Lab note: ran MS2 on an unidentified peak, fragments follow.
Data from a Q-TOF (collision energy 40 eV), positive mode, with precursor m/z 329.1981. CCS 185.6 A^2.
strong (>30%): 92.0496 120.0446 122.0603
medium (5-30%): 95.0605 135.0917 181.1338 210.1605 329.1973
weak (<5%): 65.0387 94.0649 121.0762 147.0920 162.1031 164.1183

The [M+H]+ assignment implies a neutral mass of 329.1981 - 1.0073 = 328.1908 Da.
Candidates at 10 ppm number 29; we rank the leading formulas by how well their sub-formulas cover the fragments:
C15H25FN4O3 -0.7 ppm, 100%
C18H24N4O2 +2.7 ppm, 100%
C11H21FN10O +7.4 ppm, 100%
C15H28N4O2S -7.5 ppm, 100%
C16H29N2O3P -2.3 ppm, 93%
Coverage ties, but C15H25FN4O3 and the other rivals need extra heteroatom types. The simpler C18H24N4O2 is right (+2.7 ppm; RDBE 9).
Fragment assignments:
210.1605 C11H20N3O+, loss of C7H5NO
181.1338 C10H17N2O+, loss of C8H8N2O
135.0917 C8H11N2+, loss of C10H14N2O2
122.0603 C7H8NO+, loss of C11H17N3O
120.0446 C7H6NO+, loss of C11H19N3O
95.0605 C5H7N2+, loss of C13H18N2O2
92.0496 C6H6N+, loss of C12H19N3O2
Matched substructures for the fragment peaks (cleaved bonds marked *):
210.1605 *N1CC(COCC)C(c2cnn(C)c2)C1
122.0603 *C(=O)c1cccnc1C
120.0446 *C(=O)c1cccnc1C
95.0605 *C(*)c1cnn(C)c1
Taken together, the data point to CCOCC1CN(C(=O)c2cccnc2C)CC1c1cnn(C)c1 (C18H24N4O2).
